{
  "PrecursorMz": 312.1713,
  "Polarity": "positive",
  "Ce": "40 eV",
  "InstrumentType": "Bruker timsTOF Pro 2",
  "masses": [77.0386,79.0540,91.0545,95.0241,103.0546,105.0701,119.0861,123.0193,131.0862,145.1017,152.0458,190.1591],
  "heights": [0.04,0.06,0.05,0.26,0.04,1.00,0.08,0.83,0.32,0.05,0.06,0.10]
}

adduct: [M+H]+
candidate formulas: C10H23ClFN7O (+1.2 ppm), C18H21N3O2 (+2.1 ppm), C13H21F4N3O (+6.3 ppm), C13H27FNO4P (-6.9 ppm); 26 CHNOPSFCl formulas within 10 ppm
formula: C18H21N3O2
fragments: 190.1591 C13H20N+, 131.0862 C10H11+, 123.0193 C5H3N2O2+, 105.0701 C8H9+, 95.0241 C4H3N2O+
smiles: c1cc(CC2CCCN(C(=O)c3ccc(=O)[nH]n3)C2)ccc1C
